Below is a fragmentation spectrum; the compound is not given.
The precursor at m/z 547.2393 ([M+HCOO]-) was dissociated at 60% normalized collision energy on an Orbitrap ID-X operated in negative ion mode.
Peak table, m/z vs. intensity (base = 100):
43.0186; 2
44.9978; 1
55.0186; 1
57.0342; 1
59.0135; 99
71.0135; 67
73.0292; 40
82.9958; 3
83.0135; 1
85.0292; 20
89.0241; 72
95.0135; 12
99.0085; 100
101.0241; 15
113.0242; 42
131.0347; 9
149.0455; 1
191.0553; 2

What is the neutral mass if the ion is [M+HCOO]-? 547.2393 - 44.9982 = 502.2411 Da.
Note: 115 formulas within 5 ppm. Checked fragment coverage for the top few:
C22H40F2O8S -0.2 ppm, 100%
C16H33F3N10O3S +0.2 ppm, 100%
C24H38O11 -0.6 ppm, 99%
Result: C24H38O11 (-0.6 ppm, RDBE 6). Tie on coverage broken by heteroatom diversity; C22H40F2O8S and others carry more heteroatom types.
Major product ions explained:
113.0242 C5H5O3-, loss of C20H34O10; hexuronic-acid or hexose ring fragment
99.0085 C4H3O3-, loss of C21H36O10
89.0241 C3H5O3-, loss of C22H34O10
71.0135 C3H3O2-, loss of C22H36O11
59.0135 C2H3O2-, loss of C23H36O11; acetate or sugar cross-ring ion
Parts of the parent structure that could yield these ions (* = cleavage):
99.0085 *C1OCC(*)(O)C1O
Which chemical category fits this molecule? Fatty Acyls / Fatty acyl glycosides
Occurs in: Trifolium alexandrinum
Identified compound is Salvionoside B; C24H38O11; CC1=CC(=O)CC(C)(C)C1C=CC(C)OC1OC(CO)C(O)C(O)C1OC1OCC(O)(CO)C1O
